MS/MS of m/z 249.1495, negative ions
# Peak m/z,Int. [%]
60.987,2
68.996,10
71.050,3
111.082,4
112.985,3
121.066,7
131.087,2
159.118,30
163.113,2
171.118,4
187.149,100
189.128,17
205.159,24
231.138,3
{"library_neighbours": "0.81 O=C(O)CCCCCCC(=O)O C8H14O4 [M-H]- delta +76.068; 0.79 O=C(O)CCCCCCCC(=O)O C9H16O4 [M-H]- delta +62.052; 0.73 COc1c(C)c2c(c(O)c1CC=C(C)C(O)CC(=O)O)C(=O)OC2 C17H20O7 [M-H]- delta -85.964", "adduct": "[M-H]-", "candidate_formulas": "C13H24F2S (+0.4 ppm), C15H22O3 (-0.5 ppm), C10H23ClN4O (+2.9 ppm), C8H22N6OS (-3.2 ppm), C9H23N4O2P (+3.7 ppm)", "formula": "C15H22O3", "neutral_losses": "CO2 (carbon dioxide) to 205.159", "class": "Prenol lipids / Sesquiterpenoids", "smiles": "CC1CCC2C(C(=O)O)=CC3(O)CC(C)(C)CC123", "instrument": "Orbitrap ID-X", "collision_energy": "60% (normalized)"}
